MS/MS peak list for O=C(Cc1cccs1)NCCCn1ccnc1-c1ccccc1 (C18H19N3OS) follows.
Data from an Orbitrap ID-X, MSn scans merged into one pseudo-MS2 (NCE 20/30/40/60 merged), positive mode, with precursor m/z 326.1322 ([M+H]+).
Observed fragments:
182.063:100[C9H12NOS+] 97.011:84[C5H5S+] 145.076:16[C9H9N2+] 53.039:14 126.037:9[C6H8NS+] 125.005:9[C6H5OS+] 44.979:7 326.133:5[C18H20N3OS+]
